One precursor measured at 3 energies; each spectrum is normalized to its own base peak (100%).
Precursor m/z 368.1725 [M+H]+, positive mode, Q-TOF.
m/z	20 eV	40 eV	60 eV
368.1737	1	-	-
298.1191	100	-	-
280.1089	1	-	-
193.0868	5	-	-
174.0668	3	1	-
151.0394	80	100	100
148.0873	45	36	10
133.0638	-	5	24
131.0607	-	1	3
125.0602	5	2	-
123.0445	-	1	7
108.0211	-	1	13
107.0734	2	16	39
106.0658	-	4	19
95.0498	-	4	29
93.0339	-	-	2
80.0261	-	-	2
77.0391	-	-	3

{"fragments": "151.0394 C8H7O3+; 133.0638 C9H9O+; 107.0734 C7H9N+; 106.0658 C7H8N+; 95.0498 C6H7O+", "formula": "C19H21N5O3", "smiles": "n1ncn(-c2ccc(C)c(NC(=O)c3ccc(OC)cc3OC(C)C)c2)n1"}
